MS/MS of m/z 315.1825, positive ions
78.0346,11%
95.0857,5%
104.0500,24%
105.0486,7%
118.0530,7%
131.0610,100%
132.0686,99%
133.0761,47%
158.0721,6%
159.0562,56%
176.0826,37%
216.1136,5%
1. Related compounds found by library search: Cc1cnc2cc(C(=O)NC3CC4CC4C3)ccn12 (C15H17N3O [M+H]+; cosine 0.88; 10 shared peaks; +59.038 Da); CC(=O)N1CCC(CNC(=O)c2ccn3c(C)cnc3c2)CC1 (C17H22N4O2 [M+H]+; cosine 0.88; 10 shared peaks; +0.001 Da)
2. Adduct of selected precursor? [M+H]+
3. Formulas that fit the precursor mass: C17H22N4O2 (+3.0 ppm), C14H26N4O2S (-7.7 ppm), C11H27ClN4O4 (+10.0 ppm); 28 CHNOPSFCl formulas within 10 ppm
4. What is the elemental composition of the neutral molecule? C17H22N4O2
5. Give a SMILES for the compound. Cc1cnc2cc(C(=O)NCC3CCC(C(N)=O)CC3)ccn12
6. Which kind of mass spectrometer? Bruker timsTOF Pro 2
7. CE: 60 eV
8. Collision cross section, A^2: 180.8
